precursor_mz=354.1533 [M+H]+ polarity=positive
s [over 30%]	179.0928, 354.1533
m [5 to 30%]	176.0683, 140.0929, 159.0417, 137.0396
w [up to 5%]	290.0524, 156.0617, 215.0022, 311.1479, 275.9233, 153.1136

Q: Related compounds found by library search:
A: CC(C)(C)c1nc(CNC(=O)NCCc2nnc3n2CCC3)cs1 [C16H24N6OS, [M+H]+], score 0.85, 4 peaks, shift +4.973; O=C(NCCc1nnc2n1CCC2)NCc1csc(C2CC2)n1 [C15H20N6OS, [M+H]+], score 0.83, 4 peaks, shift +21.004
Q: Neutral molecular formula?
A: C16H18F3N5O
Q: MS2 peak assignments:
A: 179.0928 C8H11N4O+, 176.0683 C8H9F3N+, 140.0929 C5H10N5+
Q: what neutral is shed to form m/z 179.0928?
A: C8H8F3N
Q: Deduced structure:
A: CN1CCn2nc(NC(=O)NCc3ccccc3C(F)(F)F)cc2C1
Q: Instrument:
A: Orbitrap ID-X
Q: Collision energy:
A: NCE 20%
